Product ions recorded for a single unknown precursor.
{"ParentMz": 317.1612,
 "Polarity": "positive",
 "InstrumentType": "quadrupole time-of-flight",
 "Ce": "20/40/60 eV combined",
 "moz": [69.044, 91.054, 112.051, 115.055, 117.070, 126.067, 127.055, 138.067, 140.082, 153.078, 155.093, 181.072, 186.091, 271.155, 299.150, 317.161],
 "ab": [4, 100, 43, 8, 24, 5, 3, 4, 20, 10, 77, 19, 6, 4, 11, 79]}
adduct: [M+H]+
formula: C16H20N4O3
smiles: Cn1nc2n(c1=O)CCN(C(=O)C(O)CCc1ccccc1)C2
